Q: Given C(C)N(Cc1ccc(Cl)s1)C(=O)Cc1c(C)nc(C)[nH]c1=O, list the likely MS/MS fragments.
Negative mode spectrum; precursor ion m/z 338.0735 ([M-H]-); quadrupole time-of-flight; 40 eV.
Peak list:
LARGE [over 30%]	135.0566; 138.0381; 163.0514
SMALL [up to 5%]	96.0036; 110.0074
CCS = 176.3
